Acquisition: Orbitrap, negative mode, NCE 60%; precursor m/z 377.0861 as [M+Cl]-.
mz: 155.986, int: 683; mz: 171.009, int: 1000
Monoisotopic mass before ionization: 342.1169. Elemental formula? C16H23ClN2O2S. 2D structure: COc1cc(NC(=S)NC2CCCCCC2)c(OC)cc1Cl.
